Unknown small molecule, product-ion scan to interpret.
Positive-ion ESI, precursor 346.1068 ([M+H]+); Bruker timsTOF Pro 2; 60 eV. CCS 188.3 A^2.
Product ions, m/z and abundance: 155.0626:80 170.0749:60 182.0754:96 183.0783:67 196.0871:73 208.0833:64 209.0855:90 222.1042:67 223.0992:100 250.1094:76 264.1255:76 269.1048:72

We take [M+H]+, so the intact neutral weighs 346.1068 - 1.0073 = 345.0995 Da.
Accurate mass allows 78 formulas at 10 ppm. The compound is C16H16ClN5O2 (+0.8 ppm, 11 rings plus double bonds).
Annotated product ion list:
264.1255 C15H14N5+, loss of CH3ClO2
250.1094 C14H12N5+, loss of C2H5ClO2
Parts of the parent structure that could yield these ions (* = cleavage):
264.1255 *c1c(C)nn(C)c1C=Cc1cc(*)c2c(C)nn(C)c2n1
Our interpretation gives 6-[2-(4-chloro-1,3-dimethyl-1H-pyrazol-5-yl)ethenyl]-1,3-dimethyl-1H-pyrazolo[3,4-b]pyridine-4-carboxylic acid (C16H16ClN5O2): Cc1nn(C)c(C=Cc2cc(C(=O)O)c3c(C)nn(C)c3n2)c1Cl
